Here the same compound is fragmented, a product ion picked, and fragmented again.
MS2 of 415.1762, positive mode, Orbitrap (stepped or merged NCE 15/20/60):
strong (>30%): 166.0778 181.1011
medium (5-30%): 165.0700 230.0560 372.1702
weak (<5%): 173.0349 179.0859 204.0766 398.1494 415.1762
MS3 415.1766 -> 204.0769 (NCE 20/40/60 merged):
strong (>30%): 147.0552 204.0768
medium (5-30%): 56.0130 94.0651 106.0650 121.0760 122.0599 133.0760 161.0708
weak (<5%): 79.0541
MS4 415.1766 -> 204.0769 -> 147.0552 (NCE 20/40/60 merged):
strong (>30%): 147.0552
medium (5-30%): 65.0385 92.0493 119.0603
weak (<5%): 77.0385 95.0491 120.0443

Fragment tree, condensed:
C24H23N4O3+ -(C14H13NO)-> C10H10N3O2+ -(C2H3NO)-> C8H7N2O+
Q: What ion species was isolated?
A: [M+H]+
Q: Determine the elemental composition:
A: C24H22N4O3
Q: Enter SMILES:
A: Cc1ccc(-c2cccc(CNC(=O)Nc3cccc(N4C(=O)CNC4=O)c3)c2)cc1
